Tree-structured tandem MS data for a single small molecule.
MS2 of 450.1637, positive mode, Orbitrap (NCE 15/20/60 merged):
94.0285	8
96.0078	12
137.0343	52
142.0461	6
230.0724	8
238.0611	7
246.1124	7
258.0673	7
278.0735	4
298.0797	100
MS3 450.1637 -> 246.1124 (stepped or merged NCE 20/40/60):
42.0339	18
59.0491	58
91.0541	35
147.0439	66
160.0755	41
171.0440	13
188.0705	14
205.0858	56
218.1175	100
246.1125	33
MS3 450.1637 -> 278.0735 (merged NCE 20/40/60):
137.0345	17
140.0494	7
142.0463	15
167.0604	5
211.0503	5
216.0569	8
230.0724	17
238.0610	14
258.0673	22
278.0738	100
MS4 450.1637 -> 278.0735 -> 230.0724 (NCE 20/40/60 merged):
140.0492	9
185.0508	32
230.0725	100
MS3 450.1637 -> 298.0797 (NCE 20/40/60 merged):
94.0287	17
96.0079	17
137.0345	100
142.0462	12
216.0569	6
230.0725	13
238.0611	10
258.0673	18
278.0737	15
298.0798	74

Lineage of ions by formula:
C22H23F3N3O4+ -(C8H7F3N2O)-> C14H16NO3+
C22H23F3N3O4+ -(C9H13FO2)-> C13H10F2N3O2+
C22H23F3N3O4+ -(C9H12O2)-> C13H11F3N3O2+
ADDUCT: [M+H]+
FORMULA: C22H22F3N3O4
SMILES: O=C1NC(C)=C(C(=O)Nc2ccccc2C(F)(F)F)C(c2ccc(OCCOC)cc2)N1
